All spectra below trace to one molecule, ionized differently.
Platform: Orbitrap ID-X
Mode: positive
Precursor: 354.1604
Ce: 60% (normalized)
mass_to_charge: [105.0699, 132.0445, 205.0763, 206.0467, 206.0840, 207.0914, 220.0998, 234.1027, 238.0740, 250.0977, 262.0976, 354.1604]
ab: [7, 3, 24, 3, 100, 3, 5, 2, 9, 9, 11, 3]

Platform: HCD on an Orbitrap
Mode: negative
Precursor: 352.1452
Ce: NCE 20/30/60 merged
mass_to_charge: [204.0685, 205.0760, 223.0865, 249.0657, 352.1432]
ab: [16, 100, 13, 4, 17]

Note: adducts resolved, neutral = 353.1531 from 354.1604 as [M+H]+; 353.1525 from 352.1452 as [M-H]-.
{"formula": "C23H19N3O", "fragments": "from the [M+H]+ precursor, 262.0976 C16H12N3O+, 250.0977 C15H12N3O+, 206.0840 C14H10N2+, 205.0763 C14H9N2+, 105.0699 C8H9+", "class": "Organoheterocyclic compounds > Quinolines and derivatives > Quinoline carboxamides", "smiles": "c1ccncc1-c1cc(C(=O)NCCc2ccccc2)c2ccccc2n1"}
